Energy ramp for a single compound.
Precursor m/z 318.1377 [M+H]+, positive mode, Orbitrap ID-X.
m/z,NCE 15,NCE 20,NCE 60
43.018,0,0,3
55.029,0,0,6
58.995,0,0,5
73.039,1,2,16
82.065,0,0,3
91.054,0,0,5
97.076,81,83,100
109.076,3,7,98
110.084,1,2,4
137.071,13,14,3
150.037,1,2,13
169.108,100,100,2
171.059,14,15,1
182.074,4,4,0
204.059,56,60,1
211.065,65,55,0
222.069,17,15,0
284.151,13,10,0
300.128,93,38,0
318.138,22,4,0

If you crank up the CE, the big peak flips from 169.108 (C7H13N4O+) to 97.076 (C5H9N2+).
fragments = 300.128 C15H18N5S+, 222.069 C10H12N3OS+, 211.065 C8H11N4OS+, 204.059 C10H10N3S+, 169.108 C7H13N4O+, 150.037 C8H8NS+, 137.071 C7H9N2O+, 109.076 C6H9N2+
formula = C15H19N5OS
smiles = Cc1cccc(NC(=S)NNC(=O)Cn2nc(C)cc2C)c1
